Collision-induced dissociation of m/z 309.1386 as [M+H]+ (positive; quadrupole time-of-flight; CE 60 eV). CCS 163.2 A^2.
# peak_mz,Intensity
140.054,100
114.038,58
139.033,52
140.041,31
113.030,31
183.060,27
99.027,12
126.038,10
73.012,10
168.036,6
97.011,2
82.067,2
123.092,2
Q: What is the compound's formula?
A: C14H20N4O2S
Q: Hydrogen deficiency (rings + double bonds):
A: 7
Q: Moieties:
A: urea, thiazole
Q: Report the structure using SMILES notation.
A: Cc1nc(C)c(C(C)NC(=O)NCc2c(C)noc2C)s1
Q: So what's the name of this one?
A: 3-[(3,5-dimethyl-1,2-oxazol-4-yl)methyl]-1-[1-(2,4-dimethyl-1,3-thiazol-5-yl)ethyl]urea
